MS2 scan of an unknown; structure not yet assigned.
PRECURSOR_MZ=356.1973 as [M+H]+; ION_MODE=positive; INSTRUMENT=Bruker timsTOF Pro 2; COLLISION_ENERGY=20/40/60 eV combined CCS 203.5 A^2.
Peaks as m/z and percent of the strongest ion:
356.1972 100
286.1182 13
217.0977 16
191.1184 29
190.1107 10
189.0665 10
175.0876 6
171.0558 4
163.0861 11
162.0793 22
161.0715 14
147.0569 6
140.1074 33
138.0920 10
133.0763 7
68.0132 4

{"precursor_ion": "C20H26N3O3+", "formula": "C20H25N3O3", "groups": "amide, lactam, benzene ring", "name": "N-(1-ethyl-2-oxo-1,2,3,4-tetrahydroquinolin-6-yl)-3-(pentan-3-yl)-1,2-oxazole-5-carboxamide", "smiles": "c1cc(NC(=O)c2cc(C(CC)CC)no2)cc2c1N(CC)C(=O)CC2"}
